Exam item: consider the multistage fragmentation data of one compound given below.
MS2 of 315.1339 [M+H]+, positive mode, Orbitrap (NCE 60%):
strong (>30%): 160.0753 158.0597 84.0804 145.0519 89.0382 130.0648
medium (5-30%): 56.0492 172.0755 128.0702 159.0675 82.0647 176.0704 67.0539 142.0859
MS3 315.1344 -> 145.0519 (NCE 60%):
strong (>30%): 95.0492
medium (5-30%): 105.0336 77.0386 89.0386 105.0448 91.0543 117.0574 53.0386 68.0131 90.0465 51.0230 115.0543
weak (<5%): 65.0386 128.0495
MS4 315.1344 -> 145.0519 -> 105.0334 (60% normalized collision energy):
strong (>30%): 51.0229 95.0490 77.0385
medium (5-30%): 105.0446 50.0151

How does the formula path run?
C17H19N2O4+ -(C8H12NO3)-> C9H7NO+ -(C2H2N)-> C7H5O+
{"formula": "C17H18N2O4", "smiles": "Cn1c(C(=O)N2CCCC(C(=O)O)C2)cc(=O)c2ccccc21"}
